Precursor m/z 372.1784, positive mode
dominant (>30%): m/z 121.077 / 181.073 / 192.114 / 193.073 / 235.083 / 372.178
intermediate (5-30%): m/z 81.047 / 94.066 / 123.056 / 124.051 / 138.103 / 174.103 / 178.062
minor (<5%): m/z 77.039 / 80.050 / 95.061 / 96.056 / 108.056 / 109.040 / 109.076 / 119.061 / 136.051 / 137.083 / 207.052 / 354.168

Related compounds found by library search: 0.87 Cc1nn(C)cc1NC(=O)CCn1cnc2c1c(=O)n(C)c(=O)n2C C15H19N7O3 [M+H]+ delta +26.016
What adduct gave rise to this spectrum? [M+H]+
Based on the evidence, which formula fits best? C17H21N7O3
What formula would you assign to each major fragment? 235.083 C10H11N4O3+; 181.073 C7H9N4O2+; 121.077 C7H9N2+
Substructures: amide, pyrrolidine, imidazole, pyrazole, pyrimidine
Structure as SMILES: Cn1c(=O)c2c(ncn2CCC(=O)N2CCCC2c2ccn[nH]2)n(C)c1=O
Instrument: Bruker timsTOF Pro 2
CE: stepped 20/40/60 eV
CCS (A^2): 185.4
